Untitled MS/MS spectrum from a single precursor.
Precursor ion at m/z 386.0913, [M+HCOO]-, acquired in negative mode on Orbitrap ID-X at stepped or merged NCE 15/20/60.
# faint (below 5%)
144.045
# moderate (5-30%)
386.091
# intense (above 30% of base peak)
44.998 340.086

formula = C18H16ClN3O2
smiles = O=C(NCc1ccc(Cl)cc1)NCc1ccc(-c2ccoc2)nc1
